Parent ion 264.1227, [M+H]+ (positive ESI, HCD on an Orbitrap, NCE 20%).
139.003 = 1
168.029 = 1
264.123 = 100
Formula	C14H17NO4
Smiles	O=C(O)c1ccc(C(=O)N2CC3CCCCC3C2)o1
